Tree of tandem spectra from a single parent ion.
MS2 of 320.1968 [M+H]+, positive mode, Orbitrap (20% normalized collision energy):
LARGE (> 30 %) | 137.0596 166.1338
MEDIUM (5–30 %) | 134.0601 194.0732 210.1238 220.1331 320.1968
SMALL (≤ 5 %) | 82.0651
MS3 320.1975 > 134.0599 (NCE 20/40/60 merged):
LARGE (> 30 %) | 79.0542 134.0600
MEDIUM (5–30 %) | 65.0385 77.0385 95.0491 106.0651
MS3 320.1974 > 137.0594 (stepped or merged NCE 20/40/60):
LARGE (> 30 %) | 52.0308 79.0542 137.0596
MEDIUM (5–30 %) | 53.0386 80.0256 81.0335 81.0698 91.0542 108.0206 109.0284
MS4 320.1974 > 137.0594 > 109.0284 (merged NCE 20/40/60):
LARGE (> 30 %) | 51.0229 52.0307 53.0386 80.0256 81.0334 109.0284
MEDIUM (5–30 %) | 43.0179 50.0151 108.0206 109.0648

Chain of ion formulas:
C17H26N3O3+ -(C9H18N2O2)-> C8H8NO+
C17H26N3O3+ -(C9H17N3O)-> C8H9O2+ -(C2H4)-> C6H5O2+
Question: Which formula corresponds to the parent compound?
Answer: C17H25N3O3
Question: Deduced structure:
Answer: CCCc1occc1C(=O)N1CCC(N2CCCNC2=O)CC1
